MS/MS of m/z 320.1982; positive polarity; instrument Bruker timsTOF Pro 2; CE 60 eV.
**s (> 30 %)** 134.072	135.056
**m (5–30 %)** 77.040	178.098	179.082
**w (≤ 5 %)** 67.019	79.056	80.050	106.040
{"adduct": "[M+H]+", "precursor_ion": "C17H26N3O3+", "fragments": "179.082 C9H11N2O2+; 135.056 C7H7N2O+; 134.072 C7H8N3+", "formula": "C17H25N3O3", "groups": "amide; pyrazole", "smiles": "CC1Cc2c(C(=O)N3CCOCCC34CCC4)n[nH]c2C(C)O1"}
